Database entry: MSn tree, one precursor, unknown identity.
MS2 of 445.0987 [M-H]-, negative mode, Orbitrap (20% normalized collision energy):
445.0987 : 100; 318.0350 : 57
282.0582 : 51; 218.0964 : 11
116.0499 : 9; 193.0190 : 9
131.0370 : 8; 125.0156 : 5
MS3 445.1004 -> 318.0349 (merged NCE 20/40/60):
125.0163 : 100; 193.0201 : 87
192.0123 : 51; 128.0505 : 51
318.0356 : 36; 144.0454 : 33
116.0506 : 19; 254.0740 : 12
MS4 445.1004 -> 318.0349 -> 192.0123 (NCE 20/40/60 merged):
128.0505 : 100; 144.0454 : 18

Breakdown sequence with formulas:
C22H22ClN2O4S- -(C6H9NO2)-> C16H13ClNO2S- -(C7H7Cl)-> C9H6NO2S-
formula	C22H23ClN2O4S
smiles	O=C(Cn1cc(S(=O)(=O)Cc2ccccc2Cl)c2ccccc21)NCC1CCCO1
